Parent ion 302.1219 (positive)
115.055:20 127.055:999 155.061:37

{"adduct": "[M+H-H2O]+", "neutral_mass": "319.1242", "formula": "C17H21NO3S", "fragments": "127.055 C10H7+", "smiles": "c12ccccc1cccc2S(=O)(=O)N1CCCC1C(C)(C)O", "name": "2-[1-(naphthalene-1-sulfonyl)pyrrolidin-2-yl]propan-2-ol", "instrument": "Bruker timsTOF Pro 2", "collision_energy": "40 eV", "ccs": "164.8"}
